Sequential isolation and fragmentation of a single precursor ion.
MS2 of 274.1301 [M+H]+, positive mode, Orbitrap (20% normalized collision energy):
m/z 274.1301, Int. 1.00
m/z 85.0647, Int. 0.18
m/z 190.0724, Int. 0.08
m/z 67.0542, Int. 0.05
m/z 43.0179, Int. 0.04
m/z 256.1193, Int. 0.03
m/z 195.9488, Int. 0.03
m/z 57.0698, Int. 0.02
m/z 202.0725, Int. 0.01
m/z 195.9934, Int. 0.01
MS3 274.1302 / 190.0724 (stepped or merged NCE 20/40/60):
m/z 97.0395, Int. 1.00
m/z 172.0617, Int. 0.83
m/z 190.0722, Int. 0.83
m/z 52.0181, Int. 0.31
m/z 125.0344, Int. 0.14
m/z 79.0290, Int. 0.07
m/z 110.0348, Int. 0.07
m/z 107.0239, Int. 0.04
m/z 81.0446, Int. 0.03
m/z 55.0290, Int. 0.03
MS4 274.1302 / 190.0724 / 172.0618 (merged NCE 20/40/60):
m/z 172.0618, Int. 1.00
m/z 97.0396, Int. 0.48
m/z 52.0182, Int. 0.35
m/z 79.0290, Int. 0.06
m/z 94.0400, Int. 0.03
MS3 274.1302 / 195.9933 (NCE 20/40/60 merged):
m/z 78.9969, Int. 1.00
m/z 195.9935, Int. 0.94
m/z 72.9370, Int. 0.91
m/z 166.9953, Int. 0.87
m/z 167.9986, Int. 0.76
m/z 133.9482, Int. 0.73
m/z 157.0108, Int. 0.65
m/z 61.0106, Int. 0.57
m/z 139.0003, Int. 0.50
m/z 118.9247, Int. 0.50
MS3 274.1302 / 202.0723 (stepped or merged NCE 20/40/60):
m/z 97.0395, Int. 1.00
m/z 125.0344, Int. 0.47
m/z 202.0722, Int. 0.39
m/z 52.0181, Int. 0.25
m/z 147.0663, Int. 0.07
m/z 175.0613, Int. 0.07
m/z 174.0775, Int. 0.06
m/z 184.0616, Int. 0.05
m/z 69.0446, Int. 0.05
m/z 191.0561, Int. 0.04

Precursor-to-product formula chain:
C13H16N5O2+, minus C5H8O gives C8H8N5O+, minus H2O gives C8H6N5+
C13H16N5O2+, minus C4H8O gives C9H8N5O+
Q: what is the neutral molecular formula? C13H15N5O2
Canonical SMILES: O=C(Nc1cnn(CC2CCCO2)c1)c1cnccn1
